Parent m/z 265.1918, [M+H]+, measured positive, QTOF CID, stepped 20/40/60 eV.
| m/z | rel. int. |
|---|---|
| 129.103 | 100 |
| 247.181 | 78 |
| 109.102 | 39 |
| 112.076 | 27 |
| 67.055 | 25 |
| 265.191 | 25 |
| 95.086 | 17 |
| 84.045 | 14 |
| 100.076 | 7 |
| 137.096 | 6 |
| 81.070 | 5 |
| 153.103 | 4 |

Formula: C15H24N2O2
Enter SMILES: O=C(CC1CC2CCC1C2)NCCC1CCC(=O)N1
